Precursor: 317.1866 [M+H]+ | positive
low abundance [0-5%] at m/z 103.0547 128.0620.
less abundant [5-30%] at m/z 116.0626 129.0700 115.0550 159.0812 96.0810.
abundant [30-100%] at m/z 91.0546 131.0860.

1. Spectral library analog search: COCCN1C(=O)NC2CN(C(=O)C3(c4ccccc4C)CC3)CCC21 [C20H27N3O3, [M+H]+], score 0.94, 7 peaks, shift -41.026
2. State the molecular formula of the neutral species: C18H24N2O3
3. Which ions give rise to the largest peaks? 131.0860 C10H11+; 116.0626 C9H8+; 91.0546 C7H7+
4. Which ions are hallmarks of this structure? 91.0546 = benzyl/tropylium
5. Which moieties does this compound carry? amide; alcohol; benzene ring; piperidine
6. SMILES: NC(=O)CC1(O)CCCN(C(=O)c2cccc3c2CCCC3)C1
7. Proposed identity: 2-[3-hydroxy-1-(5,6,7,8-tetrahydronaphthalene-1-carbonyl)piperidin-3-yl]acetamide
8. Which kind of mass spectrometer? Bruker timsTOF Pro 2
9. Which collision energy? 60 eV
10. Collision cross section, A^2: 174.4
